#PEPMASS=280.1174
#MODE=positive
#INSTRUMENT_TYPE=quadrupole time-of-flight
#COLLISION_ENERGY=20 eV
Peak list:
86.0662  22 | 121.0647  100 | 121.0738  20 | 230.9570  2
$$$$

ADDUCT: [M+H]+
FORMULA: C14H17NO5
FRAGMENTS: 121.0647 C8H9O+
SMILES: CC(Oc1ccccc1)C(=O)N1CCOCC1C(=O)O
NAME: 4-(2-phenoxypropanoyl)morpholine-3-carboxylic acid
